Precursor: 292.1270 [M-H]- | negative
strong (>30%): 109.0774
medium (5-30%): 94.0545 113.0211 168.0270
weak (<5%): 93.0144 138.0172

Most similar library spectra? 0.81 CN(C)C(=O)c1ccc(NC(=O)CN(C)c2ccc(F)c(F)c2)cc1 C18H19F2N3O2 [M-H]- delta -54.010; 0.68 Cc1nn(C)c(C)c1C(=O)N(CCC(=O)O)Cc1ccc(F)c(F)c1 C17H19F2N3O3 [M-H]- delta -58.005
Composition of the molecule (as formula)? C15H17F2N3O
Proposed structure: CC(C)c1nccn1CC(=O)NCc1cc(F)cc(F)c1
Which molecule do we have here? N-[(3,5-difluorophenyl)methyl]-2-[2-(propan-2-yl)-1H-imidazol-1-yl]acetamide
Instrument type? Bruker timsTOF Pro 2
Collision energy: 40 eV
Collision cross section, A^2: 169.5
